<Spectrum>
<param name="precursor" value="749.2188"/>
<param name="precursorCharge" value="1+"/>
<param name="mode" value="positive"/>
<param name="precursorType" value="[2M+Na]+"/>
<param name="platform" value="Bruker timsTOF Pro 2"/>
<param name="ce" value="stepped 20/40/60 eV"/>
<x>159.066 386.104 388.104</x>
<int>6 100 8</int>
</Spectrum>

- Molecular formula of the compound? C18H21NO5S
- Calculated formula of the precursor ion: C36H42N2NaO10S2+
- Label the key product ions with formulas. 386.104 C18H21NNaO5S+
- Candidate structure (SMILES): CCCOC(=O)c1ccc(S(=O)(=O)N(C)c2ccccc2OC)cc1
- Name: propyl 4-[(2-methoxyphenyl)(methyl)sulfamoyl]benzoate
